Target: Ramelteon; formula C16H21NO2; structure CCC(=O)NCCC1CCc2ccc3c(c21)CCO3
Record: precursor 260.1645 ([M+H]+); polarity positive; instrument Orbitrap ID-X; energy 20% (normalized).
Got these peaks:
204.138=999 C13H18NO+ / 260.165=278 C16H22NO2+ / 187.112=130 C13H15O+ / 161.096=59 C11H13O+ / 159.081=58 C11H11O+ / 57.033=29 C3H5O+
